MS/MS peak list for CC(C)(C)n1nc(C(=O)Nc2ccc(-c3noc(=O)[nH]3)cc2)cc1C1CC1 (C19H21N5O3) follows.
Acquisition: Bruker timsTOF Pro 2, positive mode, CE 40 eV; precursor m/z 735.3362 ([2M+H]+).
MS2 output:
368.172:30[C19H22N5O3+] 312.110:100[C15H14N5O3+] 191.119:10[C11H15N2O+] 135.056:32[C7H7N2O+]
Ion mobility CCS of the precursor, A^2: 242.5
